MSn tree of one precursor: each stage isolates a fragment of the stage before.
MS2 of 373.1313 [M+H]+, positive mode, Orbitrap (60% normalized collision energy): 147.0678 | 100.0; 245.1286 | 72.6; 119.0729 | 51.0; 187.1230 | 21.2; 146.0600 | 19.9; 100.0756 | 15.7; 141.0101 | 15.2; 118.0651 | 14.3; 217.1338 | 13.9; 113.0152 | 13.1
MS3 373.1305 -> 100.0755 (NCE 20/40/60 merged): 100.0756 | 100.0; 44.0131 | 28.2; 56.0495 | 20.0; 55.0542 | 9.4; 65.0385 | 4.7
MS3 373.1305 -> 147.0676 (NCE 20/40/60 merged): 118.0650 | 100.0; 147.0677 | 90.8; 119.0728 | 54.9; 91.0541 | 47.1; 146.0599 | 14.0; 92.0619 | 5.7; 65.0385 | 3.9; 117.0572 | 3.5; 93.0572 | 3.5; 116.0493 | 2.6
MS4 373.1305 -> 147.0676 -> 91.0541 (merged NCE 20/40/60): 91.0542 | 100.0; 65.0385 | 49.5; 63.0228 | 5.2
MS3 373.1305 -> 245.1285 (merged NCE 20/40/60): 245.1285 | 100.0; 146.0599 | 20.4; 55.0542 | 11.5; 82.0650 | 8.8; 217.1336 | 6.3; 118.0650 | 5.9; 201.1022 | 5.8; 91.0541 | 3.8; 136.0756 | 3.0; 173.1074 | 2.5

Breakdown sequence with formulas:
C20H22ClN2O3+ -(C15H12ClNO2)-> C5H10NO+
C20H22ClN2O3+ -(C6H5ClO)-> C14H17N2O2+
Formula: C20H21ClN2O3
Smiles: Cc1ccc(NC(=O)COc2ccc(Cl)cc2)cc1N1CCCCC1=O
Name: 2-(4-chlorophenoxy)-N-[4-methyl-3-(2-oxopiperidin-1-yl)phenyl]acetamide
